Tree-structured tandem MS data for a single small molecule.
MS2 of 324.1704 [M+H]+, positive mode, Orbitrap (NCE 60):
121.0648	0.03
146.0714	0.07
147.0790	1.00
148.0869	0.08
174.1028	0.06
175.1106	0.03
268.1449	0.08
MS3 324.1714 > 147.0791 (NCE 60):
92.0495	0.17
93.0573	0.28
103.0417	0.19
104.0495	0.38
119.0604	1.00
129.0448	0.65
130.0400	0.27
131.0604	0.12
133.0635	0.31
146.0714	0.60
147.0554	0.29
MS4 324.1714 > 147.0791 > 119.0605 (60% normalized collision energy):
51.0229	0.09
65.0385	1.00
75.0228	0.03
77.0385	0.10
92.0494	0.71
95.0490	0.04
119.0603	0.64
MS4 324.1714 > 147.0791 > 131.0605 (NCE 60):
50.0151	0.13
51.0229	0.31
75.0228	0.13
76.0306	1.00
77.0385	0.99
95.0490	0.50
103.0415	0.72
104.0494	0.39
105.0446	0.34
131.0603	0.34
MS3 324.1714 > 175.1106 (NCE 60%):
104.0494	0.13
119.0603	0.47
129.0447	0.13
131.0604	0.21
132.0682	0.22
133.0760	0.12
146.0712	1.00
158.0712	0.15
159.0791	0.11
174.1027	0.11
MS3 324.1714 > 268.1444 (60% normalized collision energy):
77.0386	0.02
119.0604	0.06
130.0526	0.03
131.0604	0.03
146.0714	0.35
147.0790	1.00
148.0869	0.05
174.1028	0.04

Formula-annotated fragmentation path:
C19H22N3O2+ -(C11H13O2)-> C8H9N3+ -(CH2N)-> C7H7N2+
C19H22N3O2+ -(C11H13O2)-> C8H9N3+ -(H2N)-> C8H7N2+
C19H22N3O2+ -(C9H9O2)-> C10H13N3+
C19H22N3O2+ -(C3H4O)-> C16H18N3O+
- From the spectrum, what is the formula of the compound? C19H21N3O2
- Propose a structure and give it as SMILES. CCC(=O)N=c1n(C)c2ccccc2n1CCOc1ccccc1
- Name: N-[1-methyl-3-(2-phenoxyethyl)-1,3-dihydro-2H-benzimidazol-2-ylidene]propanamide
